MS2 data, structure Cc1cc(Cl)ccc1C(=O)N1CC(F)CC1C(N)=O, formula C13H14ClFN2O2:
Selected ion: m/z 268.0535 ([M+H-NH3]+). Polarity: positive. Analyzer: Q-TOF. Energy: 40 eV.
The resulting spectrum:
89.0372:65[C7H5+] 125.0159:746 153.0106:999[C8H6ClO+]
